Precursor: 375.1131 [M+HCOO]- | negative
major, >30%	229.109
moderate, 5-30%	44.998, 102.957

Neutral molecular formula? C16H18N4O2S
Major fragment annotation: 229.109 C12H13N4O-
Instrument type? Orbitrap ID-X
Energy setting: 20% (normalized)
